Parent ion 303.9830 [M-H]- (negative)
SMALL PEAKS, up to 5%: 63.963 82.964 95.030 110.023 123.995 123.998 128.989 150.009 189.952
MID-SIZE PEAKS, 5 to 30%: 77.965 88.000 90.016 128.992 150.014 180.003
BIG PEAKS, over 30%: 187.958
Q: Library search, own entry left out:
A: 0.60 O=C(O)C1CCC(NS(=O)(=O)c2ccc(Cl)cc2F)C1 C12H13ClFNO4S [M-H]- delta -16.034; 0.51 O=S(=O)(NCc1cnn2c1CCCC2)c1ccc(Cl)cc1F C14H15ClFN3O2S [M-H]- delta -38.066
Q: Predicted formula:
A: C9H8ClF4NO2S
Q: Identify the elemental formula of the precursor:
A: C9H7ClF4NO2S-
Q: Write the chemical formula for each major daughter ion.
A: 187.958 C6H3ClNO2S-, 110.023 C3H3F3N-, 95.030 C6H4F-, 90.016 C3H2F2N-, 77.965 NO2S-
Q: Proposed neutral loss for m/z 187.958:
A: C3H4F4
Q: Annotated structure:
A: c1(Cl)cccc(F)c1S(=O)(=O)NCCC(F)(F)F
Q: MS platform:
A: Bruker timsTOF Pro 2
Q: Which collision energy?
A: 40 eV
Q: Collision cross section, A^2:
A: 152.9
